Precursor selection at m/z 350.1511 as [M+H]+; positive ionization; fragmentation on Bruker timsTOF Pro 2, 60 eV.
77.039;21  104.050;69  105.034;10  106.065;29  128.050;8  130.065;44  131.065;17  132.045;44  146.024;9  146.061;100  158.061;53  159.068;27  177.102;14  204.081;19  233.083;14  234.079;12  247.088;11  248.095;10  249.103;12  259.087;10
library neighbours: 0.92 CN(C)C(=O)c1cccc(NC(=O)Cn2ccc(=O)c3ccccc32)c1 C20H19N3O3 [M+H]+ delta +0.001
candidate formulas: C10H20FN9O2S (-1.9 ppm), C20H19N3O3 (+3.4 ppm), C10H25F2N5O2S2 (+5.9 ppm), C14H24ClN3O5 (+9.7 ppm); 62 CHNOPSFCl formulas within 10 ppm
formula: C20H19N3O3
precursor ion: C20H20N3O3+
fragments: 158.061 C10H8NO+, 146.061 C9H8NO+, 132.045 C8H6NO+, 130.065 C9H8N+, 104.050 C7H6N+
diagnostic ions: 77.039 = phenyl
groups: amide; benzene ring; pyridine
smiles: CCNC(=O)c1cccc(NC(=O)Cn2ccc(=O)c3ccccc32)c1
